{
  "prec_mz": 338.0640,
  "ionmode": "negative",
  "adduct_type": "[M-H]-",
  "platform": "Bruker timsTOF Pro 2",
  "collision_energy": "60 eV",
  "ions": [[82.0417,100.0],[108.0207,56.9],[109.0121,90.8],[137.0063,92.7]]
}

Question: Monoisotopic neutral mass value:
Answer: 339.0711
Question: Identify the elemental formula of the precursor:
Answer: C14H16N3O3S2-
Question: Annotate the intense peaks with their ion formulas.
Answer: 137.0063 C7H5OS-, 109.0121 C6H5S-, 108.0207 C4H2N3O-, 82.0417 C3H4N3-
Question: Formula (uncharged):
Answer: C14H17N3O3S2
Question: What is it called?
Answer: N-[1-(1,1-dioxo-1lambda6-thiolan-3-yl)-1H-pyrazol-5-yl]-2-(5-methylthiophen-2-yl)acetamide
Question: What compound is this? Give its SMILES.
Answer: Cc1ccc(CC(=O)Nc2ccnn2C2CCS(=O)(=O)C2)s1
